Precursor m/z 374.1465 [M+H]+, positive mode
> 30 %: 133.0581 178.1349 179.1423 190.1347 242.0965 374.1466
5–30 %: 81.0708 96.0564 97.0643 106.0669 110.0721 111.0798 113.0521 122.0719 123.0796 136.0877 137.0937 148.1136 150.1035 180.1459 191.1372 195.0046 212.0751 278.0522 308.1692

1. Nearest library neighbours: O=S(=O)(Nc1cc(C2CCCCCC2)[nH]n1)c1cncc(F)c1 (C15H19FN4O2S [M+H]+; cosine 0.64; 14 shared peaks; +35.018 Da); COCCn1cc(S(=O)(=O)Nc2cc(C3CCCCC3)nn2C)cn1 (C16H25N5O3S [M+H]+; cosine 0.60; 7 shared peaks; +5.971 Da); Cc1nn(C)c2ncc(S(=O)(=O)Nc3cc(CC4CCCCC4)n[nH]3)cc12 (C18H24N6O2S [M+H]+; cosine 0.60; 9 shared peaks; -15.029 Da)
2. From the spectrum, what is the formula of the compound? C15H21F2N5O2S
3. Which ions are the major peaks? 278.0522 C8H10F2N5O2S+, 242.0965 C10H16N3O2S+, 195.0046 C5H5F2N2O2S+, 133.0581 C5H7F2N2+, 81.0708 C6H9+
4. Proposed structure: O=S(=O)(Nc1cc(C2CCCCCC2)[nH]n1)c1cnn(CC(F)F)c1
5. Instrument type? Bruker timsTOF Pro 2
6. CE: 40 eV
7. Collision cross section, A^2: 192.9
